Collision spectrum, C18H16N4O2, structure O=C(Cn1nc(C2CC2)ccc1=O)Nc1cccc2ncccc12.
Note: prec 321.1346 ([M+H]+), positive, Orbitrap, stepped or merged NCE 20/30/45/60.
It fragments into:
abundant: 145.076 171.055 321.135
less abundant: 121.052 149.071 157.076 177.066 185.071
